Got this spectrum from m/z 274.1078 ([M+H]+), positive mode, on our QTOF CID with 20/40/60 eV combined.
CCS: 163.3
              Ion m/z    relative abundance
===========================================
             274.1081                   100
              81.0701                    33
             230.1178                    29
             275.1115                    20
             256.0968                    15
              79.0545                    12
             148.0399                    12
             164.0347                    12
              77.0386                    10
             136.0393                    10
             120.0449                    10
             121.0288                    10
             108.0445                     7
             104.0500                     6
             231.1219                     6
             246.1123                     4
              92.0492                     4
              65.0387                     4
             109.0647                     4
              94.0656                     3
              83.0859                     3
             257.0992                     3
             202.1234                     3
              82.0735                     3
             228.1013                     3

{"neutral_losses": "H2O (water) to 256.0968; CO2 (carbon dioxide) to 230.1178", "formula": "C15H15NO4", "smiles": "O=C(O)c1ccc(N2C(=O)C3CCCCC3C2=O)cc1", "name": "4-(1,3-dioxo-octahydro-1H-isoindol-2-yl)benzoic acid"}
